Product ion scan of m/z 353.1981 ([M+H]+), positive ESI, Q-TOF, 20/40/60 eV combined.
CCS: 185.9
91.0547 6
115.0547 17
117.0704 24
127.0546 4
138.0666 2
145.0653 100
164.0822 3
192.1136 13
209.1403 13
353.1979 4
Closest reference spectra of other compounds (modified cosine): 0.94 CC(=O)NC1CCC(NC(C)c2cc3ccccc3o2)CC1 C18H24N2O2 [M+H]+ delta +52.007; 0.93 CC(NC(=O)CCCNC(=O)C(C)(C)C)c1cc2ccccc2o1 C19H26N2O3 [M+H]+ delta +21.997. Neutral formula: C20H24N4O2. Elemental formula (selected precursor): C20H25N4O2+. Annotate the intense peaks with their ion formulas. 145.0653 C10H9O+, 117.0704 C9H9+, 115.0547 C9H7+. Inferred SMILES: CC(NC1CCCN(c2nccn(C)c2=O)C1)c1cc2ccccc2o1. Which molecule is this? 3-(3-{[1-(1-benzofuran-2-yl)ethyl]amino}piperidin-1-yl)-1-methyl-1,2-dihydropyrazin-2-one.
